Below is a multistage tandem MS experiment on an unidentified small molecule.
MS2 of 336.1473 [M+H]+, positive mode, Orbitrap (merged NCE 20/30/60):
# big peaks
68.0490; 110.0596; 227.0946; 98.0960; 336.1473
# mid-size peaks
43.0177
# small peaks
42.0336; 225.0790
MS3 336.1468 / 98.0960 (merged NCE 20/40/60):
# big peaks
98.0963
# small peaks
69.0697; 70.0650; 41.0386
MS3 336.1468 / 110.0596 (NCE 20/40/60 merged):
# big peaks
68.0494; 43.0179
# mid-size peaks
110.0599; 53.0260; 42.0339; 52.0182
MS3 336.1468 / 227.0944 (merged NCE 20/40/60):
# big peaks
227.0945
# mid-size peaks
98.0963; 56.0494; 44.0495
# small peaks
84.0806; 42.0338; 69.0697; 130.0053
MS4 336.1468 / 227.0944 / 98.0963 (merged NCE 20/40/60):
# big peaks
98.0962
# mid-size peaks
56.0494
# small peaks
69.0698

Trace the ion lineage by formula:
C17H23ClN3O2+, minus C11H11ClN2O2 gives C6H12N+
C17H23ClN3O2+, minus C11H15ClN2O gives C6H8NO+
C17H23ClN3O2+, minus C6H7NO gives C11H16ClN2O+, minus C5H4ClNO gives C6H12N+
{"formula": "C17H22ClN3O2", "smiles": "Cc1noc(C)c1CN1CCC(COc2ccncc2Cl)CC1"}
